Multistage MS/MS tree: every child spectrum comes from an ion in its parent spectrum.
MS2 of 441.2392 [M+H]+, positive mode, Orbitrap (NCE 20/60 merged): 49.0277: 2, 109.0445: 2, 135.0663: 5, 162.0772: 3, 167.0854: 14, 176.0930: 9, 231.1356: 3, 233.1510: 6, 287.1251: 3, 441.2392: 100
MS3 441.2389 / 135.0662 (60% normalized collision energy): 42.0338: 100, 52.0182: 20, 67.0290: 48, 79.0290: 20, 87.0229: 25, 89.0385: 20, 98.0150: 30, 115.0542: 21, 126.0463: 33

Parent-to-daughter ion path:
C26H29N6O+, minus C20H22N2O gives C6H7N4+
FORMULA	C26H28N6O
SMILES	Cc1nnc2ccc(N3CCCN(C(=O)CC(c4ccccc4)c4ccccc4)CC3)nn12
